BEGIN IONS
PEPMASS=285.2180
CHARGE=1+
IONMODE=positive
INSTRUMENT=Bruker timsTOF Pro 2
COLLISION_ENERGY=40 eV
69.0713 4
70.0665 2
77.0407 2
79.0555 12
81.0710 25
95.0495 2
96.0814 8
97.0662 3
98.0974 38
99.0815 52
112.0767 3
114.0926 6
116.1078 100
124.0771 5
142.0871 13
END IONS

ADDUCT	[M+H]+
FORMULA	C15H28N2O3
SMILES	CC(C)(C)OC1CC(NC(=O)N2CCC(CCO)C2)C1
NAME	3-(2-hydroxyethyl)-N-[(1r,3r)-3-(tert-butoxy)cyclobutyl]pyrrolidine-1-carboxamide
